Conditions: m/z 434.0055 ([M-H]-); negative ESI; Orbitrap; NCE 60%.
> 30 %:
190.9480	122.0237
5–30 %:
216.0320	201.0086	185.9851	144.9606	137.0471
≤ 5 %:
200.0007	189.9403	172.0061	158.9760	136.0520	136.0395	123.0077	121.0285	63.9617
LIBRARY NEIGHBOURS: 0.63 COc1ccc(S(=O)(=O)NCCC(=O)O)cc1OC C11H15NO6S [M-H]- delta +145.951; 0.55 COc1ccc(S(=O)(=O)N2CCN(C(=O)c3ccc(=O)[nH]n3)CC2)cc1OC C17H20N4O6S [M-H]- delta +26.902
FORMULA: C17H19Cl2NO4S2
SMILES: c1(CSCCNS(=O)(=O)c2ccc(OC)c(OC)c2)ccc(Cl)cc1Cl
NAME: N-{2-[(2,4-dichlorobenzyl)sulfanyl]ethyl}-3,4-dimethoxybenzenesulfonamide
